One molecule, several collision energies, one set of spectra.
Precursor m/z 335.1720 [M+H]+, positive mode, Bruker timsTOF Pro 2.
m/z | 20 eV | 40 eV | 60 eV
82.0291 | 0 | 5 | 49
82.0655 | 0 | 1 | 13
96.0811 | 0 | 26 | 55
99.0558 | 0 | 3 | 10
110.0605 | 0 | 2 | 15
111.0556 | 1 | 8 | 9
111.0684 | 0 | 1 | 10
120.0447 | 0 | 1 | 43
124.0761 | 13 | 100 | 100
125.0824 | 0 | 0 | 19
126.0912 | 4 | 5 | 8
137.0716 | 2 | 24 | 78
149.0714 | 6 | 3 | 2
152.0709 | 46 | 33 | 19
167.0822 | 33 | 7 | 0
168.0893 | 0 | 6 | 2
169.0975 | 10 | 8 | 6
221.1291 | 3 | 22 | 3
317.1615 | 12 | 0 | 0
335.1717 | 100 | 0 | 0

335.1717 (C16H23N4O4+) is most intense at low collision energy but is overtaken by 124.0761 (C7H10NO+) at high collision energy.
1. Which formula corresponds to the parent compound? C16H22N4O4
2. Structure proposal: Cc1nc(C(C)C)oc1C(=O)NC1COCC1Oc1cnn(C)c1
